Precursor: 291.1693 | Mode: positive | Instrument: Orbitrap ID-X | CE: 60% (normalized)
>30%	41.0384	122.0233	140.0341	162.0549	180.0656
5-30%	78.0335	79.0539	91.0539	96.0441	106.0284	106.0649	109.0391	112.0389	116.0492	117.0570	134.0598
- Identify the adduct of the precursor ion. [M+H]+
- Molecular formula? C16H22N2O3
- Proposed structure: O1C(C)CN(C(=O)c2cccn(C3CC3)c2=O)C(C)C1C
